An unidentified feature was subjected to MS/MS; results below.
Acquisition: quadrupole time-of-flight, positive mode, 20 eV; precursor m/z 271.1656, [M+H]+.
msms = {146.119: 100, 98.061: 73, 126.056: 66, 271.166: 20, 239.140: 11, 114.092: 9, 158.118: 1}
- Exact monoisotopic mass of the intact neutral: 270.1580
- What's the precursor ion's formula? C13H23N2O4+
- Exercise: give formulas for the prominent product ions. 146.119 C7H16NO2+, 126.056 C6H8NO2+, 98.061 C5H8NO+
- What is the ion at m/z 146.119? C7H16NO2+
- Neutral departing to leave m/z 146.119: C6H7NO2
- Molecular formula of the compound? C13H22N2O4
- How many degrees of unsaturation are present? 4
- Contained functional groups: amide; lactam; methoxy; pyrrolidine
- SMILES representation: C(C(=O)N1CC(OC)CC1COC)N1CCCC1=O
- Putative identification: 1-{2-[(2S,4S)-4-methoxy-2-(methoxymethyl)pyrrolidin-1-yl]-2-oxoethyl}pyrrolidin-2-one
